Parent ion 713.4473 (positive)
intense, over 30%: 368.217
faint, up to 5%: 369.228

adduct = [2M+Na]+
formula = C17H27N7O
rdbe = 8
instrument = Bruker timsTOF Pro 2
collision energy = 20/40/60 eV combined
ccs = 280.9
